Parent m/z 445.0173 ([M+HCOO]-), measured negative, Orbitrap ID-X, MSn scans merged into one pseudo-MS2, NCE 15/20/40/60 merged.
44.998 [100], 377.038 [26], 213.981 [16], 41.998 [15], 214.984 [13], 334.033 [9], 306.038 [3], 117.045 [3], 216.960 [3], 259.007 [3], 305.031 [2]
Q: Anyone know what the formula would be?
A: C16H18BrClN2O3
Q: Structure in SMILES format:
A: CCOC(=O)c1nc(Br)n(C(C)C)c1C(O)c1ccc(Cl)cc1
